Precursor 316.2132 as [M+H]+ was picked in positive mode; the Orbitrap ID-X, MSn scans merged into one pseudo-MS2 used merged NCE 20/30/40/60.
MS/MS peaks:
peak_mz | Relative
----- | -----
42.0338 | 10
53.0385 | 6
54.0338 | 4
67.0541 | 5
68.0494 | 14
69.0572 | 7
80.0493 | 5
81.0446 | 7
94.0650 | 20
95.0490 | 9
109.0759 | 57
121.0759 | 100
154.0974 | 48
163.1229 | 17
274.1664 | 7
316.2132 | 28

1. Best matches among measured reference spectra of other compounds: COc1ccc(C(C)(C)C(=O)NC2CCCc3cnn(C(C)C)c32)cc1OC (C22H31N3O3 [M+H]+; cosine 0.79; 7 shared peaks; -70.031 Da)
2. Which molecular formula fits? C17H25N5O
3. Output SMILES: Cc1n[nH]c(C)c1CC(=O)NC1CCCc2cnn(C(C)C)c21
